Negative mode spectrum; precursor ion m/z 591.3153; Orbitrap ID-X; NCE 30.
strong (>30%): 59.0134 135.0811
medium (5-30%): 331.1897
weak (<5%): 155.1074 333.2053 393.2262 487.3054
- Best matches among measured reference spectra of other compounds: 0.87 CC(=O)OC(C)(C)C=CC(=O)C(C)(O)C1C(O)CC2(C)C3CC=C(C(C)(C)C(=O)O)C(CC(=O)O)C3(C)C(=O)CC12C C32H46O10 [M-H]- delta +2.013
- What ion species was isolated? [M-H]-
- What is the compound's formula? C32H48O10
- What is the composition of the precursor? C32H47O10-
- Interpreted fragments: 333.2053 C20H29O4-, 331.1897 C20H27O4-, 155.1074 C9H15O2-, 135.0811 C9H11O-, 59.0134 C2H3O2-
- List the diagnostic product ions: 59.0134 = acetate or sugar cross-ring ion
- Identify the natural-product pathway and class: Terpenoids / Triterpenoids / Cucurbitane triterpenoids
- Detected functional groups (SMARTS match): carboxylic acid; ester; ketone; alcohol
- Any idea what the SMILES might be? CC(=O)OC(C)(C)CCC(=O)C(C)(O)C1C(O)CC2(C)C3CC=C(C(C)(C)C(=O)O)C(CC(=O)O)C3(C)C(=O)CC12C
- What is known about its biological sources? Trichosanthes cucumeroides
